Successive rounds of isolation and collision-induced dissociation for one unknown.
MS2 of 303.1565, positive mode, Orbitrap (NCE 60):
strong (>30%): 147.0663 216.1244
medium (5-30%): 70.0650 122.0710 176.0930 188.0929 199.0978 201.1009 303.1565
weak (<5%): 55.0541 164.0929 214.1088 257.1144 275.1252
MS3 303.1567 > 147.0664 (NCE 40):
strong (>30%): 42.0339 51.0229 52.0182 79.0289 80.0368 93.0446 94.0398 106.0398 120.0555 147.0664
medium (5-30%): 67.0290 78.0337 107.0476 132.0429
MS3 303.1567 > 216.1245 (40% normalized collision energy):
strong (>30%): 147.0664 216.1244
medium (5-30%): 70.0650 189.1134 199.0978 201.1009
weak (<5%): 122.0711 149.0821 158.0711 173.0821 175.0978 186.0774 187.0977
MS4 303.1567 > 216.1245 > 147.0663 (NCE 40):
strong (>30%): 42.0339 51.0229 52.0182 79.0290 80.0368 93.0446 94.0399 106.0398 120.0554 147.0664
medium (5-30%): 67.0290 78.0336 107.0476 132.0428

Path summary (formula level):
C14H19N6O2+ -(C7H12N2O2)-> C7H7N4+
C14H19N6O2+ -(C3H5NO2)-> C11H14N5+ -(C4H7N)-> C7H7N4+
Question: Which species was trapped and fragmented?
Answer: [M+H]+
Question: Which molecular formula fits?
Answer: C14H18N6O2
Question: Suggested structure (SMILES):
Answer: Cc1nc(N2CCC(N3CCOC3=O)C2)c2cnn(C)c2n1
